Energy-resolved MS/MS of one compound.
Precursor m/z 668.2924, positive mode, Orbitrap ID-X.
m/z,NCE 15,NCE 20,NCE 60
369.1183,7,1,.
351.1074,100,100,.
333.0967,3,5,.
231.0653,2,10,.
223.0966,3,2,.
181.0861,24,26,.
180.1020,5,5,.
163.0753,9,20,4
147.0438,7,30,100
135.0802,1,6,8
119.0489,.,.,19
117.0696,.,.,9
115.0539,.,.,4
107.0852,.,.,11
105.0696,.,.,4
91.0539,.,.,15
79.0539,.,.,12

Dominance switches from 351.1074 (C17H19O8+) to 147.0438 (C9H7O2+) across the collision energy range.
1. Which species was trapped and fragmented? [M+NH4]+
2. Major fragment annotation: 351.1074 C17H19O8+; 231.0653 C13H11O4+; 181.0861 C10H13O3+; 163.0753 C10H11O2+; 147.0438 C9H7O2+; 119.0489 C8H7O+; 107.0852 C8H11+; 91.0539 C7H7+
3. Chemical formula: C32H42O14
4. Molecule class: Terpene glycosides
5. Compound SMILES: C1CC(O)(COC(C)=O)C2C(OC(=O)CC(C)C)OC=C(COC3OC(CO)C(O)C(O)C3OC(=O)C=Cc3ccc(O)cc3)C12
